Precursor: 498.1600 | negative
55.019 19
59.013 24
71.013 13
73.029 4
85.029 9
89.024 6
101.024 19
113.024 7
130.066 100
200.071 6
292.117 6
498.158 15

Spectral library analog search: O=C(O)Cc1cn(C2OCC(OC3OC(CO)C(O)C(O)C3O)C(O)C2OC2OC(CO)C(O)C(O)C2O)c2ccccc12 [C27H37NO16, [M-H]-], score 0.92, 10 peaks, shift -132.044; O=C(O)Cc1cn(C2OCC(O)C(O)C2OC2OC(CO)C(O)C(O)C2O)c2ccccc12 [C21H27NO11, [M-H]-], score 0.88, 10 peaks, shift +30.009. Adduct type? [M-H]-. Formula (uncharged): C22H29NO12. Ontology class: Nucleoside and nucleotide analogues / 1-pyranosylindoles. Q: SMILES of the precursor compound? OC1C(O)C(CO)OC(OC2C(O)C(O)C(CO)OC2n2cc(CC(=O)O)c3ccccc32)C1O. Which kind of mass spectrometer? Orbitrap ID-X, MSn scans merged into one pseudo-MS2. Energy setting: NCE 20/40/45/60 merged.
